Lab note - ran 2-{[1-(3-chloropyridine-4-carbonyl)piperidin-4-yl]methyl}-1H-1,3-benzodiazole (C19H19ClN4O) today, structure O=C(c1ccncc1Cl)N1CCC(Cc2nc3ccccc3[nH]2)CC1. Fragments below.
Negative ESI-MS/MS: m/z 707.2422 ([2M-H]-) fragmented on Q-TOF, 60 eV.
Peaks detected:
155.001 3 C6H4ClN2O-
197.108 7 C13H13N2-
240.114 10 C14H14N3O-
353.118 100 C19H18ClN4O-
